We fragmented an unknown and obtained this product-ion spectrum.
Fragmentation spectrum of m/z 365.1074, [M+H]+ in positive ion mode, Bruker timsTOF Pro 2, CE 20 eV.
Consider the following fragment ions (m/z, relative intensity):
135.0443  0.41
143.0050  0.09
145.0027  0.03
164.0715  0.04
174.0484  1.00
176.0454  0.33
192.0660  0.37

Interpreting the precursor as [M+H]+ gives M = 365.1074 - 1.0073, i.e. 364.1001 Da.
Of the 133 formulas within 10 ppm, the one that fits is C18H18ClFN2O3 (+3.1 ppm, RDBE 10).
Peak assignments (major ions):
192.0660 C10H10NO3+, loss of C8H9ClFN
174.0484 C8H10ClFN+, loss of C10H9NO3
143.0050 C7H5ClF+, loss of C11H14N2O3
135.0443 C8H7O2+, loss of C10H12ClFN2O; methylenedioxybenzyl or methoxybenzoyl
ID: c1(F)cccc(Cl)c1CN(C)C(=O)CNC(=O)c1ccc(OC)cc1  FORMULA: C18H18ClFN2O3
